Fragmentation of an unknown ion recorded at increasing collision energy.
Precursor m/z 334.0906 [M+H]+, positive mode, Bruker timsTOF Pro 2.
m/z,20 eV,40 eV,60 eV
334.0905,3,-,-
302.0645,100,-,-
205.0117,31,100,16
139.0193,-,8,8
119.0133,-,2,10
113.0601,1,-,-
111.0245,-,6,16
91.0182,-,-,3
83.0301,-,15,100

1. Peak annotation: 302.0645 C13H11F3NO4+; 205.0117 C8H4F3O3+
2. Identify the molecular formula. C14H14F3NO5
3. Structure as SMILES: O(c1c(O)cccc1C(=O)NCC1(C(=O)OC)CC1)C(F)(F)F
